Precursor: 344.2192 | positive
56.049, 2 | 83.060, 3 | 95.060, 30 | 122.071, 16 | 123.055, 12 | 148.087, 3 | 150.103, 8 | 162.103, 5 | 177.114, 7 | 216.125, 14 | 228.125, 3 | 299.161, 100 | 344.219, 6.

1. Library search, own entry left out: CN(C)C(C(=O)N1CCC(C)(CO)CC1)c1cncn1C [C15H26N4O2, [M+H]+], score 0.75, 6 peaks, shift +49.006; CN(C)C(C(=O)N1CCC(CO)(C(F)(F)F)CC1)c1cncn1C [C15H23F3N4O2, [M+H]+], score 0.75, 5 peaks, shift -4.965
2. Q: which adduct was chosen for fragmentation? [M+H]+
3. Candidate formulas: C13H30FN3O6 (+0.2 ppm), C17H25N7O (-0.4 ppm), C19H28F3NO (-1.1 ppm), C22H27F2N (+2.2 ppm), C14H31F2N3O2S (+4.1 ppm); 10 CHNOPSFCl formulas within 5 ppm
4. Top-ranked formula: C17H25N7O
5. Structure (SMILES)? CN(C)C(C(=O)N1CCCC(c2ccnc(N)n2)C1)c1cncn1C
6. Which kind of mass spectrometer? Orbitrap ID-X
7. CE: merged NCE 15/20/60
